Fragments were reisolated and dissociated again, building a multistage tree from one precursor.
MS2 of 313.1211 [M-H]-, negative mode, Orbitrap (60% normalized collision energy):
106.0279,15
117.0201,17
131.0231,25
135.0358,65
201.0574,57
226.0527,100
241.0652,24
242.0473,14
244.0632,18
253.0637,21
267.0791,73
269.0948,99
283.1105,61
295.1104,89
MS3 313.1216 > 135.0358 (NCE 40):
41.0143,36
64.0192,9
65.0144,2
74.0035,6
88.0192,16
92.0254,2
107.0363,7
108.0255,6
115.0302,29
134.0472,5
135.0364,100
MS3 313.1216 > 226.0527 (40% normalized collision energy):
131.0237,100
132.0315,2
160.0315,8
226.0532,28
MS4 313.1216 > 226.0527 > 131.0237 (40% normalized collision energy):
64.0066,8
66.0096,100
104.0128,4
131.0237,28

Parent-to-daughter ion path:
C15H14FN6O- -(C4H9NO)-> C11H5FN5- -(C6H4F)-> C5HN5-
1. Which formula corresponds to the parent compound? C15H15FN6O
2. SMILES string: [nH]1cnc2nc(Nc3ccc(F)cc3)nc(N3CCOCC3)c12
